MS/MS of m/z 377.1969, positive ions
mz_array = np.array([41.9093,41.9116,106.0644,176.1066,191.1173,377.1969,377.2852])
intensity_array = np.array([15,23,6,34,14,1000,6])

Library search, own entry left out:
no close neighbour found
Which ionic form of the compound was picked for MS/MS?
[M+H]+
Predicted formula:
C22H24N4O2
Groups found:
lactam, aniline nitrogen, benzene ring
SMILES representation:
CN(C)c1cccc(CCc2nc(C3CC(=O)N(c4ccccc4)C3)no2)c1
Instrument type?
Orbitrap ID-X
Which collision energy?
NCE 20%
